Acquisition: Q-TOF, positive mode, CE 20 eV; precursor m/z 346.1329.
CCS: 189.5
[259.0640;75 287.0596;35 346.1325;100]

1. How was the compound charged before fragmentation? [M+H]+
2. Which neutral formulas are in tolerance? C15H21ClFN3O3 (+0.2 ppm), C11H22F2N3O5P (-2.6 ppm), C18H20ClN3O2 (+3.5 ppm); 64 CHNOPSFCl formulas within 10 ppm
3. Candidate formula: C18H20ClN3O2
4. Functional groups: amide, benzene ring, pyridine, aryl chloride
5. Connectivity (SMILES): CCN(C)C(=O)CNC(=O)c1cc(C2CC2)nc2ccc(Cl)cc12
